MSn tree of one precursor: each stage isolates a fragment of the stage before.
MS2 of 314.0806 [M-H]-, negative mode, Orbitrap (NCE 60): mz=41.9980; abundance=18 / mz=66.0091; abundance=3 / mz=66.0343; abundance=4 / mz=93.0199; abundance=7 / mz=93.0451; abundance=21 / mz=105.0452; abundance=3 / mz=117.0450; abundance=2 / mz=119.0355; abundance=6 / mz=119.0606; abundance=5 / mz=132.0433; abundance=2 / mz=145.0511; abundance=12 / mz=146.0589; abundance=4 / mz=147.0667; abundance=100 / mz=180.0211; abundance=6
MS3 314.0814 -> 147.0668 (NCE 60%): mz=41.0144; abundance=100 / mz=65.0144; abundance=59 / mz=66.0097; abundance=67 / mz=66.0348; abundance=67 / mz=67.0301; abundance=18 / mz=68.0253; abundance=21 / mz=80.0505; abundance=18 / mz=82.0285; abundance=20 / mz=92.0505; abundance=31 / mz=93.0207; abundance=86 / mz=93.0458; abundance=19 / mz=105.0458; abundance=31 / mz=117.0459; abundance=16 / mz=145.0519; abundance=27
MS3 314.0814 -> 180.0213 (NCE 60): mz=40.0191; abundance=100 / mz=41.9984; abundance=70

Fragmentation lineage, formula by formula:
C15H13ClN5O- -(C8H6ClNO)-> C7H7N4-
C15H13ClN5O- -(C6H6N4)-> C9H7ClNO-
1. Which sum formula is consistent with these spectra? C15H14ClN5O
2. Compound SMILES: O=C(NCCCc1cnc2ncnn2c1)c1cccc(Cl)c1
